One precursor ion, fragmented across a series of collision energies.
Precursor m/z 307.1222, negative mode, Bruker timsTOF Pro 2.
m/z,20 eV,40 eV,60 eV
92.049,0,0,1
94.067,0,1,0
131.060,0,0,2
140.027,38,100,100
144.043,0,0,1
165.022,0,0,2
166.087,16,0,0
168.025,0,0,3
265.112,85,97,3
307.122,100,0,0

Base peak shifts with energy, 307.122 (C16H20ClN2O2-) first, then 140.027 (C7H7ClN-) at the top of the ramp.
1. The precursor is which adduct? [M-H]-
2. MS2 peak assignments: 265.112 C14H18ClN2O-, 166.087 C9H12NO2-, 140.027 C7H7ClN-
3. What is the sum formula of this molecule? C16H21ClN2O2
4. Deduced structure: CC(=O)NC(C(=O)Nc1ccc(C)c(Cl)c1)C1CCCC1
